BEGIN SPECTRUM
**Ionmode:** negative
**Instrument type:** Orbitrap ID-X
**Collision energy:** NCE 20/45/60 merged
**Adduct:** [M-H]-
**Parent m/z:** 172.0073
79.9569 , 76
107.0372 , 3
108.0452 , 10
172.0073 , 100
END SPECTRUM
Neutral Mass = 173.0147
Formula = C6H7NO3S
Diagnostic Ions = 79.9569 = SO3 radical anion
Name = 2-Aminobenzenesulfonic acid
Smiles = Nc1ccccc1S(=O)(=O)O
